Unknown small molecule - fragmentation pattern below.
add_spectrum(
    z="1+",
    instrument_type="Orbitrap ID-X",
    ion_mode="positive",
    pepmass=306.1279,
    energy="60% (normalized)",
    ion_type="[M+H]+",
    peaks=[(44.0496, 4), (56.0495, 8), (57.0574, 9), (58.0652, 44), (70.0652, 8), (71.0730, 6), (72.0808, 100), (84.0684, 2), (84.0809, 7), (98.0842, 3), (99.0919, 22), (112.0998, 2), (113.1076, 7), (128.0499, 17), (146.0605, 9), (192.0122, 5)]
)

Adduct [M+H]+ -> M = 306.1279 - 1.0073 = 305.1206 Da
Got 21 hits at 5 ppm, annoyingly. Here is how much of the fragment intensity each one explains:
C10H14F3N7O -1.9 ppm, 91%
C13H13F2N7 +1.9 ppm, 95%
C15H19N3O2S +2.7 ppm, 100%
Evidence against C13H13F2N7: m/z 192.0122 is matched only by C9H6NO2S+ from C15H19N3O2S.
Formula C15H19N3O2S matches the most product ion signal (+2.7 ppm, 8 rings plus double bonds).
Given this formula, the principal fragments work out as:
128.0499 C9H6N+, loss of C6H14N2O2S
99.0919 C5H11N2+, loss of C10H9NO2S
72.0808 C4H10N+, loss of C11H10N2O2S
70.0652 C4H8N+, loss of C11H12N2O2S
58.0652 C3H8N+, loss of C12H12N2O2S
57.0574 C3H7N+, loss of C12H13N2O2S
56.0495 C3H6N+, loss of C12H14N2O2S
The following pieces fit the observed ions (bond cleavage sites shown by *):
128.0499 *c1cccc2cccnc12
99.0919 *CN1CCN(*)CC1
Conclusion: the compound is C(C)N1CCN(S(=O)(=O)c2cccc3cccnc23)CC1, formula C15H19N3O2S.
